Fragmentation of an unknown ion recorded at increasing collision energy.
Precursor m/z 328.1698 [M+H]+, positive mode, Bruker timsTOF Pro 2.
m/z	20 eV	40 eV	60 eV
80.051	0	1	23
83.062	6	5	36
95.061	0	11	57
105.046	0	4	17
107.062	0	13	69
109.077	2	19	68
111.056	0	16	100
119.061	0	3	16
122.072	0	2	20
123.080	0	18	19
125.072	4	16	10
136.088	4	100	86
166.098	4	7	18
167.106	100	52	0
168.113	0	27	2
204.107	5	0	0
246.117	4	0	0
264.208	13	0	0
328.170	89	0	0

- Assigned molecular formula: C15H25N3O3S
- Any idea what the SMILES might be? Cn1cc(C2CN(S(=O)(=O)CC3CCCCC3)CCO2)cn1
